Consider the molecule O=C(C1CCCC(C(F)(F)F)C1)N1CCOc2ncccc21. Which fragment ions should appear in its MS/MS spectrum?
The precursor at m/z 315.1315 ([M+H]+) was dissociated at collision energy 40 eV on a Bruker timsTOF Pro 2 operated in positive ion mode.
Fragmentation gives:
Intense (over 30%): 131.0673; 137.0714. Moderate (5 to 30%): 109.0463; 109.0766; 111.0610; 151.0733. Faint (up to 5%): 82.0654; 91.0548; 92.0495; 119.0612; 135.0562; 315.1312.
